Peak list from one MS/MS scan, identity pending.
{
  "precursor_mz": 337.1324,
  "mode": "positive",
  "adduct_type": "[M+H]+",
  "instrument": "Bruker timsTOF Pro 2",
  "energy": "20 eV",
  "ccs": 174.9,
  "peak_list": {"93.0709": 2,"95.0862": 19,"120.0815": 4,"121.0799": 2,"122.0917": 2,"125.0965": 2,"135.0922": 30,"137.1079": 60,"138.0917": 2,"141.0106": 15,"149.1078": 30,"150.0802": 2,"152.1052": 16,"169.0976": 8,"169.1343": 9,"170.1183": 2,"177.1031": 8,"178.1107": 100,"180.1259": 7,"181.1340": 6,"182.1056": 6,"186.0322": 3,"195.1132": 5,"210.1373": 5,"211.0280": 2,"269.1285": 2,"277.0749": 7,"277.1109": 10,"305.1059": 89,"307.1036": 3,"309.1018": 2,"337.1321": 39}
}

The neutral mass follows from [M+H]+ as 337.1324 - 1.0073 = 336.1251 Da.
Formula: C17H21ClN2O3, +3.1 ppm, RDBE 8 (one of 66 candidates at 10 ppm).
Going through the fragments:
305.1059 C16H18ClN2O2+, loss of methanol (CH4O)
178.1107 C10H14N2O+, loss of C7H8ClO2
149.1078 C9H13N2+, loss of C8H9ClO3
141.0106 C7H6ClO+, loss of C10H16N2O2
137.1079 C8H13N2+, loss of C9H9ClO3
135.0922 C8H11N2+, loss of C9H11ClO3
95.0862 C7H11+, loss of C10H11ClN2O3
Possible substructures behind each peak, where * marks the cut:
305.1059 *CCC1(c2noc(COc3ccccc3Cl)n2)CCCC1
178.1107 *CCC1(c2noc(C*)n2)CCCC1
141.0106 *COc1ccccc1Cl
95.0862 *CCC1(*)CCCC1
The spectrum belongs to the C17H21ClN2O3 compound c1ccc(Cl)c(OCc2nc(C3(CCOC)CCCC3)no2)c1.
